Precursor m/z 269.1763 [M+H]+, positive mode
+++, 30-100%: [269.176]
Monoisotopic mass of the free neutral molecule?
268.1688
What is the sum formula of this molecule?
C16H20N4
Instrument:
Orbitrap ID-X
Collision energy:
NCE 20
